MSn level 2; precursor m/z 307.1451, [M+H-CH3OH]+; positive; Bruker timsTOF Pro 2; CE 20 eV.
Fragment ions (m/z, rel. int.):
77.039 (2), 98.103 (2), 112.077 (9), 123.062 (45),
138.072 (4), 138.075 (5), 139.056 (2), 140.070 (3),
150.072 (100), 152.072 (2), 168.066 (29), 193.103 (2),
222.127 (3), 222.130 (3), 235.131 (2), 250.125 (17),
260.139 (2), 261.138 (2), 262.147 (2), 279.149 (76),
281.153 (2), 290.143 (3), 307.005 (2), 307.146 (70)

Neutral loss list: CO (carbon monoxide) to 279.149. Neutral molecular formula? C17H23FN2O4. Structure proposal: COCc1cc(CNC(=O)CN2CCCCC(O)C2=O)ccc1F.
